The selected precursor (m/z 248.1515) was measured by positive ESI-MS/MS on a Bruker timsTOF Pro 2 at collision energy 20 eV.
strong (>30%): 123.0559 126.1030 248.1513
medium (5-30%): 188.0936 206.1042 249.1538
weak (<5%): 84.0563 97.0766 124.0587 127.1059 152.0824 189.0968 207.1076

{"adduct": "[M+H]+", "fragments": "206.1042 C9H12N5O+; 188.0936 C9H10N5+; 126.1030 C6H12N3+; 123.0559 C6H7N2O+", "formula": "C12H17N5O", "rdbe": "7", "smiles": "CCCn1nccc1NC(=O)c1n[nH]c(C)c1C", "name": "4,5-dimethyl-N-(1-propyl-1H-pyrazol-5-yl)-1H-pyrazole-3-carboxamide"}
